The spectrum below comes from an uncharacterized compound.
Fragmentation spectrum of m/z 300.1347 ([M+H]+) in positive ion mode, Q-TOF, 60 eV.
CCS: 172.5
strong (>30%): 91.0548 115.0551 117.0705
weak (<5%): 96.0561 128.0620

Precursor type [M+H]+; M(neutral) = 300.1347 - 1.0073 = 299.1274 Da.
Tolerance 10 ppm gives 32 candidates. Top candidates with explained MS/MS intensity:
C9H17N9OS -0.8 ppm, 100%
C16H17N3O3 +1.4 ppm, 100%
C14H14FN7 -6.8 ppm, 100%
Fragment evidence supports C16H17N3O3 and C14H14FN7 equally; accepted formula C16H17N3O3 at +1.4 ppm with RDBE 10.
The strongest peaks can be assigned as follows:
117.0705 C9H9+, loss of C7H9N3O3
115.0551 C9H7+, loss of C7H11N3O3
91.0548 C7H7+, loss of C9H11N3O3; benzyl/tropylium
Spectrum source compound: O=C(O)Cn1cc(NC(=O)CC2CCc3ccccc32)cn1, C16H17N3O3.
